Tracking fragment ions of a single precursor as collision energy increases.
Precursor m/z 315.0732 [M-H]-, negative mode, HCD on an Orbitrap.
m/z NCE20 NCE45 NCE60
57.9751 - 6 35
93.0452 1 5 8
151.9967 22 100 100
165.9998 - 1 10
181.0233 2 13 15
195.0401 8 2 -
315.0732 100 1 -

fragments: 181.0233 C8H6FN2S-, 165.9998 C7H3FN2S-
formula: C15H13FN4OS
smiles: CN(CC(=O)Nc1cccnc1)c1nc2c(F)cccc2s1
